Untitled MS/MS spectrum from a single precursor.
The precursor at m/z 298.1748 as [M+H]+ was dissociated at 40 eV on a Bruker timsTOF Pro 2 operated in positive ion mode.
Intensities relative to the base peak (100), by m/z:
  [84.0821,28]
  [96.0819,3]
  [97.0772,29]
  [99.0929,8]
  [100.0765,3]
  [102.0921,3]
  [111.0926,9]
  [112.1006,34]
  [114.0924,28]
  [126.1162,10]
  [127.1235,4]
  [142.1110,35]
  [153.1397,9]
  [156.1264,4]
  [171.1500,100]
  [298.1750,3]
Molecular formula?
C12H22F3N3O2
Contained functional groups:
amide; alcohol; tertiary amine; piperazine; trifluoromethyl
What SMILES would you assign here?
CC(O)CN1CCN(C(C)C(=O)NCC(F)(F)F)CC1
